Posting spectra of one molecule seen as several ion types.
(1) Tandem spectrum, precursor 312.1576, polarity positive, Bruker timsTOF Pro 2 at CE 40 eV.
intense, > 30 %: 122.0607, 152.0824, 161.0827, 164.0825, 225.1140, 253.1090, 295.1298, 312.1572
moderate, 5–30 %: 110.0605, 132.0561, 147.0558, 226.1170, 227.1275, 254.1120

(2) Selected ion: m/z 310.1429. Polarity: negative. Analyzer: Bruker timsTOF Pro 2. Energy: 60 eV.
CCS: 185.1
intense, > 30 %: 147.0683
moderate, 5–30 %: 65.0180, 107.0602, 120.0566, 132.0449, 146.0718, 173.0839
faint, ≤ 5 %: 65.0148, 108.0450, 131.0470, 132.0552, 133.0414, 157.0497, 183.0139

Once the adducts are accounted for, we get 311.1503 from 312.1576 as [M+H]+, 311.1502 from 310.1429 as [M-H]-.
Question: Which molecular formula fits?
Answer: C15H17N7O
Question: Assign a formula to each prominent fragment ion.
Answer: from the [M+H]+ precursor, 295.1298 C15H15N6O+; 253.1090 C14H13N4O+; 164.0825 C8H10N3O+; 161.0827 C8H9N4+; 152.0824 C7H10N3O+
Question: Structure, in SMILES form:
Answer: CCc1nc(C#N)cc(N2CCC(c3cc(O)nc(N)n3)C2)n1
